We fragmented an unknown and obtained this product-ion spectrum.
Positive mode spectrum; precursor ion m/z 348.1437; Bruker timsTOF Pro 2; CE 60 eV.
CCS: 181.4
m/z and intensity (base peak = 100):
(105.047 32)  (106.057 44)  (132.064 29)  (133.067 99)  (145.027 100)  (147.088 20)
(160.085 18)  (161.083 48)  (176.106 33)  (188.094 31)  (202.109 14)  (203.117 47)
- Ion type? [M+H]+
- What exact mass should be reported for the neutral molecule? 347.1358
- Which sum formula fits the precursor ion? C17H17F3N5+
- Annotated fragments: 203.117 C10H13N5+, 202.109 C10H12N5+, 188.094 C9H10N5+, 161.083 C8H9N4+, 145.027 C7H4F3+
- Which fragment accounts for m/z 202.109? C10H12N5+
- Neutral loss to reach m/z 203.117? C7H4F3
- Give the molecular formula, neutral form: C17H16F3N5
- Unsaturation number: 11
- Which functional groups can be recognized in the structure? aniline nitrogen, benzene ring, aryl fluoride
- Structural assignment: CN(C)c1ncn(-c2cccc(NCc3cc(F)c(F)c(F)c3)c2)n1
